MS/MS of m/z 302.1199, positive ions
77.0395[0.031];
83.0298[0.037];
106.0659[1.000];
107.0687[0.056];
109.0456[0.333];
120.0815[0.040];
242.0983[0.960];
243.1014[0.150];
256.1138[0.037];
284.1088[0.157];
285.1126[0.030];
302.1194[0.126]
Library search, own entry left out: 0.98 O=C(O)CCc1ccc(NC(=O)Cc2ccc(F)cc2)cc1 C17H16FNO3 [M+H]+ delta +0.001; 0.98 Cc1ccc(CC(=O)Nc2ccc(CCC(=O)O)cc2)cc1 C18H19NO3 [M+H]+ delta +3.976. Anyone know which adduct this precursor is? [M+H]+. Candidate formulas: C7H17F2N7O2S (-2.1 ppm), C17H19NO2S (-3.4 ppm), C17H16FNO3 (+4.0 ppm), C12H19N3O4S (+10.0 ppm); 38 CHNOPSFCl formulas within 10 ppm. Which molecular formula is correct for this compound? C17H16FNO3. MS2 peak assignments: 284.1088 C17H15FNO2+, 242.0983 C15H13FNO+, 109.0456 C7H6F+. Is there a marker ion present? 109.0456 = fluorobenzyl. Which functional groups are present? carboxylic acid, amide, benzene ring, aryl fluoride. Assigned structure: O=C(O)CCc1ccc(NC(=O)Cc2cccc(F)c2)cc1. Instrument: Bruker timsTOF Pro 2. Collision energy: stepped 20/40/60 eV. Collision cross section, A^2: 173.9.
